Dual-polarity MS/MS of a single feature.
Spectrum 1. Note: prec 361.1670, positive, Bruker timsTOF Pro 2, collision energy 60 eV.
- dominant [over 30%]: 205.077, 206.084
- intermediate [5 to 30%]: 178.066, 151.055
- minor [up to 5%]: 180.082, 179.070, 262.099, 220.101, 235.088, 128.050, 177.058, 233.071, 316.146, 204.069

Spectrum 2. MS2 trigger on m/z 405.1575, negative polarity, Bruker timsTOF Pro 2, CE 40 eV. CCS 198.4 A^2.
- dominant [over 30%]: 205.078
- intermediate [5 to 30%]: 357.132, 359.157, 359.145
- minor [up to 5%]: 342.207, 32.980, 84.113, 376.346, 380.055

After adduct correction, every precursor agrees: 360.1597 from 361.1670 as [M+H]+; 360.1593 from 405.1575 as [M+HCOO]-.
1. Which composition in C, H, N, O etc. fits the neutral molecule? C21H20N4O2
2. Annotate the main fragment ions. from the [M+H]+ precursor, 262.099 C16H12N3O+, 235.088 C15H11N2O+, 220.101 C15H12N2+, 206.084 C14H10N2+, 205.077 C14H9N2+
3. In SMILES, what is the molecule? NC(=O)C1CCN(C(=O)c2cc(-c3ccncc3)nc3ccccc23)CC1
